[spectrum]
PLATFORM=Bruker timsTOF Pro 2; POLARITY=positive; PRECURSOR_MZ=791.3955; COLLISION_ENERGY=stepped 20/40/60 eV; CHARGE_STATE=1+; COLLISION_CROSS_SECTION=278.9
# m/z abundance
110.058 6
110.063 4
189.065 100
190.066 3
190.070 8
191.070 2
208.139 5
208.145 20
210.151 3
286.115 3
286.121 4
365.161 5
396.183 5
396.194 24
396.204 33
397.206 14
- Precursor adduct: [2M+H]+
- What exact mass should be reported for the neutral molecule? 395.1933
- Formula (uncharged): C19H24F3N5O
- Formula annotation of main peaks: 110.058 C6H8NO+
- Compound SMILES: Cc1nn(C)c(C)c1C1C(CNCc2ncccc2C(F)(F)F)CC(=O)N1C
